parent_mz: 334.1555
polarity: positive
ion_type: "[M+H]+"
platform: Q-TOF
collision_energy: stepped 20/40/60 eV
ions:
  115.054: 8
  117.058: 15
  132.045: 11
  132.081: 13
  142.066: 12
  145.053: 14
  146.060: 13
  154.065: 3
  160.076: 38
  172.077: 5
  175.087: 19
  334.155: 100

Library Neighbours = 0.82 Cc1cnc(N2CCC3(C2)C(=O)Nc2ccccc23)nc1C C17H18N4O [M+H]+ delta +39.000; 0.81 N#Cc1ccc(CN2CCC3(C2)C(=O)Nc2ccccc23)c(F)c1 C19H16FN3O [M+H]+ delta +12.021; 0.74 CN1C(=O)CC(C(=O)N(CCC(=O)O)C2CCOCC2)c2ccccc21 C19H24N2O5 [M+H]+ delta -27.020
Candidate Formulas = C15H22F3N3S (-1.3 ppm), C20H19N3O2 (+1.5 ppm), C17H20FN3O3 (-1.9 ppm), C18H24NO3P (-3.5 ppm), C13H24N3O5P (+8.6 ppm); 46 CHNOPSFCl formulas within 10 ppm
Formula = C20H19N3O2
Groups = lactam; tertiary amine; nitrile; benzene ring; pyrrolidine
Smiles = N#Cc1ccccc1OCCN1CCC2(C1)C(=O)Nc1ccccc12
